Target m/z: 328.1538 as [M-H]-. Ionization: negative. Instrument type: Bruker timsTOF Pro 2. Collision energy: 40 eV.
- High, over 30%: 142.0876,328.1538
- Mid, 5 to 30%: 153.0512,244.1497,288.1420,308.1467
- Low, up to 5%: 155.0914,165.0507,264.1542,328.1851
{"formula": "C17H22F3NO2", "fragments": "288.1420 C17H19FNO2-, 244.1497 C16H19FN-, 142.0876 C7H12NO2-", "smiles": "CC1CC(C(=O)O)CCN1CCCc1ccc(C(F)(F)F)cc1", "name": "rac-(2R,4R)-2-methyl-1-{3-[4-(trifluoromethyl)phenyl]propyl}piperidine-4-carboxylic acid"}
